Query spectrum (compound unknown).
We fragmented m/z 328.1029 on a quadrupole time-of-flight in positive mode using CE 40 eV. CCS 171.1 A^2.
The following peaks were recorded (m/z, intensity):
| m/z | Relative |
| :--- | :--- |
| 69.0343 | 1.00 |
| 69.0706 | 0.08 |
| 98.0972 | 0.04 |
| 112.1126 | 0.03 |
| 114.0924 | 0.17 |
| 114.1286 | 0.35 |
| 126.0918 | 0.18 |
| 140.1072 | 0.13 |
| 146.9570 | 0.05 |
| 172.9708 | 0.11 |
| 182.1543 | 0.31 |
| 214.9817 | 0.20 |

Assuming [M+H]+, what neutral mass results? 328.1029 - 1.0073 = 327.0956 Da.
Allowing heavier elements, C14H22BrN3O fits at +3.1 ppm (RDBE 5).
Annotated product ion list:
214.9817 C7H8BrN2O+, loss of C7H15N
182.1543 C11H20NO+, loss of C3H3BrN2
140.1072 C8H14NO+, loss of C6H9BrN2
126.0918 C7H12NO+, loss of C7H11BrN2
114.1286 C7H16N+, loss of C7H7BrN2O
114.0924 C6H12NO+, loss of C8H11BrN2
69.0343 C4H5O+, loss of C10H18BrN3
Fragmentation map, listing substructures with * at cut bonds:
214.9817 *C(=O)CC(C)n1cc(Br)cn1
182.1543 *C(C)CC(=O)N(CC)CCC1CC1
140.1072 *C(=O)N(CC)CCC1CC1
114.1286 *N(CC)CCC1CC1
With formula C14H22BrN3O, the structure that explains the spectrum is CCN(CCC1CC1)C(=O)CC(C)n1cc(Br)cn1.
